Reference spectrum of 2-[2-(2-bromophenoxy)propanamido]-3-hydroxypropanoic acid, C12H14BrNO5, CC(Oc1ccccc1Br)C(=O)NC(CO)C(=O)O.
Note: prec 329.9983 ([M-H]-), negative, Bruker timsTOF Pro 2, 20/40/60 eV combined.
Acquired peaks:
minor [up to 5%]: 72.0094 [C2H2NO2-],158.0459 [C6H8NO4-],195.9769 [C8H7BrN-],224.9549 [C9H6BrO2-],227.9673 [C8H7BrNO2-],267.9990 [C11H11BrNO2-]
moderate [5 to 30%]: 128.0349 [C5H6NO3-],299.9878 [C11H11BrNO4-]
major [over 30%]: 78.9195 [Br-],170.9453 [C6H4BrO-],329.9987 [C12H13BrNO5-]
